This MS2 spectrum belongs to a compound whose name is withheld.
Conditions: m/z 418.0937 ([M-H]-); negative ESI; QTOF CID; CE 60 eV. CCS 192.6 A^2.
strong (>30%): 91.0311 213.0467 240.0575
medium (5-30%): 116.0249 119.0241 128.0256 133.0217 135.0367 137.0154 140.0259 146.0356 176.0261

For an [M-H]- ion, the uncharged species has mass 418.0937 + 1.0073 = 419.1010 Da.
Elemental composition C19H13F4N5O2 (+1.0 ppm, RDBE 14), picked from 205 formulas within 10 ppm.
Peak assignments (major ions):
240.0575 C13H7FN3O-, loss of C6H5F3N2O
213.0467 C12H6FN2O-, loss of C7H6F3N3O
146.0356 C7H4N3O-, loss of C12H8F4N2O
140.0259 C8H2N3-, loss of C11H10F4N2O2
135.0367 C7H4FN2-, loss of C12H8F3N3O2
128.0256 C7H2N3-, loss of C12H10F4N2O2
116.0249 C6H2N3-, loss of C13H10F4N2O2
Verdict: N#Cc1ccc(C(=O)N2CCC(c3nc(-c4ccc(F)cc4)no3)(C(F)(F)F)C2)[nH]1 (formula C19H13F4N5O2).
